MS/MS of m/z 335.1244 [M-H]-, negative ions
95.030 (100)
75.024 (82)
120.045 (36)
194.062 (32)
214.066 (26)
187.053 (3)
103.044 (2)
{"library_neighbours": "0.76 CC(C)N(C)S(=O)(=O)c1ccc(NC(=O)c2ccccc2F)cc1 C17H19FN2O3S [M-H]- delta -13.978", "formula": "C17H21FN2O2S", "smiles": "CCN(CC)S(=O)(=O)c1ccc(NCc2ccccc2F)cc1", "instrument": "Bruker timsTOF Pro 2", "collision_energy": "60 eV", "ccs": "181.8"}
